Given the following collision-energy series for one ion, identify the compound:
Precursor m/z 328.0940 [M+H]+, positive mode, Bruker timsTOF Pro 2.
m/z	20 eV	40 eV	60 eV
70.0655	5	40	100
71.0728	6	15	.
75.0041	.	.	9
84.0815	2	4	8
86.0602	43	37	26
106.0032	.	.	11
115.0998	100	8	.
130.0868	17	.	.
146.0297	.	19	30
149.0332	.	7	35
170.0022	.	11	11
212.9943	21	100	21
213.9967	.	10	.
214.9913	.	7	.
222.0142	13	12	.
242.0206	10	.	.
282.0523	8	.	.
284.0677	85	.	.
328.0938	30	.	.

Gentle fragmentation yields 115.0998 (C6H13NO+) as the main ion, while stronger fragmentation makes 70.0655 (C4H8N+) the main ion.
Annotated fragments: 284.0677 C9H13F3N3O2S+; 222.0142 C6H6F2N3O2S+; 212.9943 C5H4F3N2O2S+; 170.0022 C5H4N3O2S+; 149.0332 C5H4F3N2+; 115.0998 C6H13NO+; 86.0602 C4H8NO+; 71.0728 C4H9N+. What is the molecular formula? C11H16F3N3O3S. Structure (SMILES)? CC1CN(S(=O)(=O)c2cn(C)nc2C(F)(F)F)CCCO1.
